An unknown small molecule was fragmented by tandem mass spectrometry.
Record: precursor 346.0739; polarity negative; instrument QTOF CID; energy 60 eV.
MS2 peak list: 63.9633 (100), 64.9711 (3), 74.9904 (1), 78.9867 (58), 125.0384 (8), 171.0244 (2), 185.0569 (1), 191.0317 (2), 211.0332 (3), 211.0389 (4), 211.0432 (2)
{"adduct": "[M-H]-", "formula": "C15H16F3NO3S", "smiles": "c1c(C2CC2C(=O)NC2CCS(=O)(=O)C2)cccc1C(F)(F)F"}
